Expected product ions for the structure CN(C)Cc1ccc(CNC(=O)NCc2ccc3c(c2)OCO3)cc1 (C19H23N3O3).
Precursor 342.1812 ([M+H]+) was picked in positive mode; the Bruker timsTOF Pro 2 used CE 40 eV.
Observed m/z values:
strong (>30%): 135.0445 [C8H7O2+]
medium (5-30%): 91.0547 [C7H7+] 146.0606 [C9H8NO+] 176.0351 [C9H6NO3+]
weak (<5%): 77.0389 [C6H5+] 120.0810 [C8H10N+] 297.1246 [C17H17N2O3+]
Ion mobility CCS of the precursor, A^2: 173.4
